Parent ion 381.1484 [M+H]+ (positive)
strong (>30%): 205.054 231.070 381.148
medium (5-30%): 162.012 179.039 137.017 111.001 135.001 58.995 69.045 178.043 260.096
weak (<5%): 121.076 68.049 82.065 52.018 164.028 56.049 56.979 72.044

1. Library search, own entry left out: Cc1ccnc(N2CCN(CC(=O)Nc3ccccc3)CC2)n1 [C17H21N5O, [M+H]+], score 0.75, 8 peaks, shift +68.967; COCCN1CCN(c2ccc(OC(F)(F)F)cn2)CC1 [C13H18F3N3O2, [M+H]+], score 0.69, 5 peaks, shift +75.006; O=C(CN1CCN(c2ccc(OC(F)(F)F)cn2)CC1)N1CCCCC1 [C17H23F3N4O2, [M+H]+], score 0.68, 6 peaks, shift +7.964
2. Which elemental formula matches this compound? C19H20N6OS
3. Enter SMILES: O=C(CN1CCN(c2ccnc(-c3nccs3)n2)CC1)Nc1ccccc1
4. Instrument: Orbitrap ID-X, MSn scans merged into one pseudo-MS2
5. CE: stepped or merged NCE 20/40/45/60
